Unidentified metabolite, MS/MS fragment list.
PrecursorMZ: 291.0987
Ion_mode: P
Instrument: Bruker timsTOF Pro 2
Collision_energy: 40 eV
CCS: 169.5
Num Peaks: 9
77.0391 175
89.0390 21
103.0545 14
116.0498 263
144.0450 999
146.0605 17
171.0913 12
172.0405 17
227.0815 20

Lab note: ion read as [M+H]+, so M = 291.0987 - 1.0073 = 290.0914 Da.
The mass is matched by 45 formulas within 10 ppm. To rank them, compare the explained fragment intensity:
C7H12ClFN10 -1.6 ppm, 100%
C14H14N2O5 +4.0 ppm, 100%
C12H11FN6O2 -4.6 ppm, 100%
C13H15N4O2P -6.3 ppm, 100%
C14H15ClN4O -6.9 ppm, 100%
On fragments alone C14H14N2O5 and C7H12ClFN10 are a draw. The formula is C14H14N2O5 (+4.0 ppm, RDBE 9).
Diagnostic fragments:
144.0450 C9H6NO+, loss of C5H9NO4
116.0498 C8H6N+, loss of C6H9NO5
77.0391 C6H5+, loss of C8H10N2O5; phenyl
Fragmentation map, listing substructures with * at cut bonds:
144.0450 *c1cc(-c2ccccc2)no1
77.0391 *c1ccccc1
Best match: 2-hydroxy-2-methyl-3-[(3-phenyl-1,2-oxazol-5-yl)formamido]propanoic acid (C14H14N2O5), SMILES CC(O)(CNC(=O)c1cc(-c2ccccc2)no1)C(=O)O
